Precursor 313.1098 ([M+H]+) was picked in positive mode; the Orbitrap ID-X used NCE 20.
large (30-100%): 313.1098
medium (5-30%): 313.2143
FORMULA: C16H13FN4O2
RDBE: 12
